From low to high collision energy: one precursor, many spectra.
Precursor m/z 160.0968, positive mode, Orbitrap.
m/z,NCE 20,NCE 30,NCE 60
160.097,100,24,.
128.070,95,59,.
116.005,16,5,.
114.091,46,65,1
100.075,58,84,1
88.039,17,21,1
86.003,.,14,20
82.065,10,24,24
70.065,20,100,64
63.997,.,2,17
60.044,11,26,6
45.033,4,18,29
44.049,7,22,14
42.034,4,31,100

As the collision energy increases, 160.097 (C7H14NO3+) gives way to 42.034 (C2H4N+) as the dominant ion.
Adduct: [M+H]+
Fragments: 128.070 C6H10NO2+; 114.091 C6H12NO+; 100.075 C5H10NO+; 88.039 C3H6NO2+; 82.065 C5H8N+; 70.065 C4H8N+; 60.044 C2H6NO+; 45.033 C2H5O+
Formula: C7H13NO3
Smiles: COC1(C)CN(CC(=O)O)C1
